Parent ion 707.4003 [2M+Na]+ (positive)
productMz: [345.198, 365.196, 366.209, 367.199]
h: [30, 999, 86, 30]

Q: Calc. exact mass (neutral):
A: 342.2056
Q: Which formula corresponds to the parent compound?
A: C19H26N4O2
Q: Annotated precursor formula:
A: C38H52N8NaO4+
Q: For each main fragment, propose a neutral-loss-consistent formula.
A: 365.196 C19H26N4NaO2+
Q: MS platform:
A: Bruker timsTOF Pro 2
Q: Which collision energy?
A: 20 eV
Q: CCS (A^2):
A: 258.7
